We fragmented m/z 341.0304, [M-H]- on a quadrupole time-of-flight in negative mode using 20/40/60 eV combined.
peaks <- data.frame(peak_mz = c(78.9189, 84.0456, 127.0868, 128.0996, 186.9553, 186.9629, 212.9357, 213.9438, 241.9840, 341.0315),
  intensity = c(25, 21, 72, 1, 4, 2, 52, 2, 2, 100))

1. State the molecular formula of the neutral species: C14H16BrFN2O2
2. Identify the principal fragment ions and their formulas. 212.9357 C8H3BrFO-, 127.0868 C6H11N2O-, 78.9189 Br-
3. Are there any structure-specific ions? 78.9189 = bromide
4. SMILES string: CC1CN(C(=O)Cc2cc(F)ccc2Br)CC1C(N)=O
